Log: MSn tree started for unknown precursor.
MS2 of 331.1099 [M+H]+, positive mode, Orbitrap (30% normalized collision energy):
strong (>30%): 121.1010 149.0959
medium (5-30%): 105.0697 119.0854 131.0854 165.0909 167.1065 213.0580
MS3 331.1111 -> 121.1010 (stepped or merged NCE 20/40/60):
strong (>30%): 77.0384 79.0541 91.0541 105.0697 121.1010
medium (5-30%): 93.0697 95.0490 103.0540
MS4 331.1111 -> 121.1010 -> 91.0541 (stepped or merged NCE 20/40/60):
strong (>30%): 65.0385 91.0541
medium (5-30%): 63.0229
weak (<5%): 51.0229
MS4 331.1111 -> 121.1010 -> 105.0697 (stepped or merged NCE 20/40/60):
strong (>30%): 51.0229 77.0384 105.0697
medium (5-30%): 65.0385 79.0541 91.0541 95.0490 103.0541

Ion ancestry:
C17H19N2O3S+ -(C8H6N2O3S)-> C9H13+ -(C2H6)-> C7H7+
C17H19N2O3S+ -(C8H6N2O3S)-> C9H13+ -(CH4)-> C8H9+
Formula: C17H18N2O3S. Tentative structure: COc1c(C)cc(S(=O)(=O)n2cnc3ccccc32)c(C)c1C.
